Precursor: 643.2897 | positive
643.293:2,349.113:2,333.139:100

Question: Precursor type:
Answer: [2M+Na]+
Question: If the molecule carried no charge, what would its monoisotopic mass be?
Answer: 310.1493
Question: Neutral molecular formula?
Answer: C16H20F2N2O2
Question: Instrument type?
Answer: Bruker timsTOF Pro 2
Question: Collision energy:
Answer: 20 eV
Question: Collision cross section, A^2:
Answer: 243.1
